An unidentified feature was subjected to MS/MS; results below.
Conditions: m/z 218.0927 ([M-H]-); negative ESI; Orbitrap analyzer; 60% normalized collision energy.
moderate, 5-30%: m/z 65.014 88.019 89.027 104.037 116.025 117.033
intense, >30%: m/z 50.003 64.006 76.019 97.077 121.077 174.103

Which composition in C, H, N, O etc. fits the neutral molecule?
C11H13N3O2
What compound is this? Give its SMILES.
CC(C)Cn1ncc2cc(C(=O)O)cnc21
